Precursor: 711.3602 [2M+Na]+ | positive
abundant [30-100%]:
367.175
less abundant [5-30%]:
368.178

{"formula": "C18H24N4O3", "fragments": "367.175 C18H24N4NaO3+", "instrument": "Bruker timsTOF Pro 2", "collision_energy": "20 eV", "ccs": "268.0"}
